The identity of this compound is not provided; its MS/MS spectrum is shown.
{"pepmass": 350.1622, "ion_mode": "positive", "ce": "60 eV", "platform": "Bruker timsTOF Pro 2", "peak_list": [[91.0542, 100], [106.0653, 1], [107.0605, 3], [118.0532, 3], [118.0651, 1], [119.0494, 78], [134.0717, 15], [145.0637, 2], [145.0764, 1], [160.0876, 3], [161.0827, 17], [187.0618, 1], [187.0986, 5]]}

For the [M+H]+ case the neutral comes to 350.1622 - 1.0073 = 349.1549 Da.
Elemental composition C19H19N5O2 (+3.0 ppm, RDBE 13), picked from 53 formulas within 10 ppm.
With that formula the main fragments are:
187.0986 C10H11N4+, loss of C9H9NO2
161.0827 C8H9N4+, loss of C11H11NO2
119.0494 C8H7O+, loss of C11H13N5O
91.0542 C7H7+, loss of C12H13N5O2
Match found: C19H19N5O2 / Cc1cccc(C(=O)NC(C)C(=O)Nc2ccc(-c3nnc[nH]3)cc2)c1
Alternative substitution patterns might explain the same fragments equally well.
